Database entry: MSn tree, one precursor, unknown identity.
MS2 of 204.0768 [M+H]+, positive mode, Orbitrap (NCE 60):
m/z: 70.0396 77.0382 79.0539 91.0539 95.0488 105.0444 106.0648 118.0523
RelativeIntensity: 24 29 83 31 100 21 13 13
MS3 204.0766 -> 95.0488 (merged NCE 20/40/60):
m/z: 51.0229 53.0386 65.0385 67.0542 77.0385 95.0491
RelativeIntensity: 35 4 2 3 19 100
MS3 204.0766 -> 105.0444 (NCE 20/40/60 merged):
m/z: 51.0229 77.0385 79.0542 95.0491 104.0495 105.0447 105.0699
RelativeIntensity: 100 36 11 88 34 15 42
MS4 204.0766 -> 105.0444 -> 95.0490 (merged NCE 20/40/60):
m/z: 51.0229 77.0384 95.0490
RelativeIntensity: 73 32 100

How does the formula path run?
C10H10N3O2+ -(C4H3N3O)-> C6H7O+
Q: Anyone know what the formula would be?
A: C10H9N3O2
Q: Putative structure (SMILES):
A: Cc1cc(-n2cncn2)ccc1C(=O)O
